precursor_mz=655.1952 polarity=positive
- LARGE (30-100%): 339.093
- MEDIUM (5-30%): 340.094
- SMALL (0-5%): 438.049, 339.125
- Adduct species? [2M+Na]+
- Candidate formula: C14H15F3N2O3
- Instrument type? Bruker timsTOF Pro 2
- Which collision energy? 20 eV
- CCS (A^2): 228.0
